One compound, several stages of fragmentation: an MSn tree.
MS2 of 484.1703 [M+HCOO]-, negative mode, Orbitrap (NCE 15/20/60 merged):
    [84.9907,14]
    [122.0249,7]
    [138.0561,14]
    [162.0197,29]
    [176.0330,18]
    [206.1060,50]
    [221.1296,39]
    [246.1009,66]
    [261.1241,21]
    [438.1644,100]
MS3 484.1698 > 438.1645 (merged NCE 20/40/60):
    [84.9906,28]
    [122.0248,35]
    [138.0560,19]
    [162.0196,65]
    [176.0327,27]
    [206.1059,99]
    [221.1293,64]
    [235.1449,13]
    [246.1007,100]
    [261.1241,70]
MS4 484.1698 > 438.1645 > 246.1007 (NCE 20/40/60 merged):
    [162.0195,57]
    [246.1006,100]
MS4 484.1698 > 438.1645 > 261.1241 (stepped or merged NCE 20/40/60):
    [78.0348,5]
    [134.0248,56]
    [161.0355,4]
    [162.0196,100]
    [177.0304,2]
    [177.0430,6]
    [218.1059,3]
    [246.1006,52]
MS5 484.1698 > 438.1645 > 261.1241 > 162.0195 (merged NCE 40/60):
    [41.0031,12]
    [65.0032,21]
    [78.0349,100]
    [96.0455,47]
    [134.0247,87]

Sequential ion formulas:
C22H25F3N3O6- -(CH2O2)-> C21H23F3N3O4- -(C8H9F3NO)-> C13H14N2O3-
C22H25F3N3O6- -(CH2O2)-> C21H23F3N3O4- -(C7H6F3NO)-> C14H17N2O3- -(C6H13N)-> C8H4NO3-
Formula	C21H24F3N3O4
Smiles	COc1cn(CC(=O)Nc2ccc(OC(F)(F)F)cc2)c(CN2CCCCC2)cc1=O
